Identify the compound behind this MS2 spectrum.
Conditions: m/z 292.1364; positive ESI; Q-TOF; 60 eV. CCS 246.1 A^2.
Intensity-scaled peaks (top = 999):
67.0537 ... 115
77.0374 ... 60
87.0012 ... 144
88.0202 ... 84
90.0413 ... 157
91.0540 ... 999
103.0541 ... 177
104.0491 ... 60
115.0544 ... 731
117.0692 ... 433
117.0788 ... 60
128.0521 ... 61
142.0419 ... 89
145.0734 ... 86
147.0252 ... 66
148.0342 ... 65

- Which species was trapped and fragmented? [M+H]+
- Neutral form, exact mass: 291.1293
- formula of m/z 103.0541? C8H7+
- What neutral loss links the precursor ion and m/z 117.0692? C7H13NO2S
- From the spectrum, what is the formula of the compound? C16H21NO2S
- Inferred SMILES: O=C(CS(=O)CC=Cc1ccccc1)NC1CCCC1
